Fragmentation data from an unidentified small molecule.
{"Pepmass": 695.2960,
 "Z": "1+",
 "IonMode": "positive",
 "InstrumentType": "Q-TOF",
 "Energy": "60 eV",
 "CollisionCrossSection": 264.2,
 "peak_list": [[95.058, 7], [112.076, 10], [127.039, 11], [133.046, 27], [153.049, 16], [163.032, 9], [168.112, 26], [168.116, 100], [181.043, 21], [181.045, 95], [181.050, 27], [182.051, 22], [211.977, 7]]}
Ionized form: [2M+H]+
Mass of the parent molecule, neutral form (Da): 347.1445
From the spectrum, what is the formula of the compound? C18H19F2N3O2
Best-matching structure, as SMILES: Cc1noc(C2CCN(C(=O)C3CC3c3cccc(F)c3F)CC2)n1
